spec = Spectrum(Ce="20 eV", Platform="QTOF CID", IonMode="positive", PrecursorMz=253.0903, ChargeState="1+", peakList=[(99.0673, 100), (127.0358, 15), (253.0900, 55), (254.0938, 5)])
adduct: [M+H]+
neutral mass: 252.0823
candidate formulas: C10H17FO4S (-0.5 ppm), C11H10F2N4O (+3.0 ppm), C11H18F2S2 (+4.9 ppm); 18 CHNOPSFCl formulas within 10 ppm
formula: C11H10F2N4O
fragments: 127.0358 C7H5F2+; 99.0673 C3H7N4+
smiles: Cn1cnnc1NC(=O)Cc1ccc(F)cc1F
